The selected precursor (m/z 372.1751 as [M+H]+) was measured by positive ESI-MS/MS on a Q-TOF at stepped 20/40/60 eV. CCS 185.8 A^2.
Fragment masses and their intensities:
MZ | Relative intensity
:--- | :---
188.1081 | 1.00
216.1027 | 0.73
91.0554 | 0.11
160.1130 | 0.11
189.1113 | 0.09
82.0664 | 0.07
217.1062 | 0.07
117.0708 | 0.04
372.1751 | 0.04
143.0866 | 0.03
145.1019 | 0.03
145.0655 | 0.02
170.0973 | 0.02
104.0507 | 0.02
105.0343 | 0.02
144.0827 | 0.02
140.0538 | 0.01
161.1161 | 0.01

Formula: C20H25N3O2S
Smiles: CCC(NC(=O)C(c1ccccc1)N1CCCCC1=O)c1nc(C)cs1
Name: N-[1-(4-methyl-1,3-thiazol-2-yl)propyl]-2-(2-oxopiperidin-1-yl)-2-phenylacetamide
